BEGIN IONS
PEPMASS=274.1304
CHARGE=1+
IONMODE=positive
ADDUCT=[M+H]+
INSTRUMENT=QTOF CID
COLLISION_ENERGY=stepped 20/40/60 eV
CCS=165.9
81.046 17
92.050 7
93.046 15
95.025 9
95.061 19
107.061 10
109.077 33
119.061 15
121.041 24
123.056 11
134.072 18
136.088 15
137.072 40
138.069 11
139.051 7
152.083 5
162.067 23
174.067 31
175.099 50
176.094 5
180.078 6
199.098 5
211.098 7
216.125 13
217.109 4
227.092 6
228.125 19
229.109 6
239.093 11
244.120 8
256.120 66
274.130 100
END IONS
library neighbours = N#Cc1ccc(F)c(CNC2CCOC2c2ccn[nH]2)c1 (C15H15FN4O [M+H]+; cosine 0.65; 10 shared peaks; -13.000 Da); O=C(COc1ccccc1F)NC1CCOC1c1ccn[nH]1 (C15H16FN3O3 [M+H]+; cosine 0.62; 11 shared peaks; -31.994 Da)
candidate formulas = C13H15N5O2 (+2.0 ppm), C9H20FNO7 (+2.7 ppm), C10H21F2NO3S (+7.7 ppm), C6H20FN7S2 (+9.4 ppm); 17 CHNOPSFCl formulas within 10 ppm
formula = C13H15N5O2
smiles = Cc1nnccc1C(=O)NC1CCOC1c1ccn[nH]1
